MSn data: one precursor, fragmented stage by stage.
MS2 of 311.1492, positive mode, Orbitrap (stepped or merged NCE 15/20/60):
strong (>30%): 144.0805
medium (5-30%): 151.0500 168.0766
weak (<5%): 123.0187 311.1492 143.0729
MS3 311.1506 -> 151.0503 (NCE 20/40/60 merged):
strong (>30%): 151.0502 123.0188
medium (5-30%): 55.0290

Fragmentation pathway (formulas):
C17H19N4O2+ -(C10H12N2)-> C7H7N2O2+
Question: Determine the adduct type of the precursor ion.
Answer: [M+H]+
Question: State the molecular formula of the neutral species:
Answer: C17H18N4O2
Question: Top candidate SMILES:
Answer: Cc1cc2cc(CNC(=O)c3cnn4c3OCCC4)ccc2[nH]1
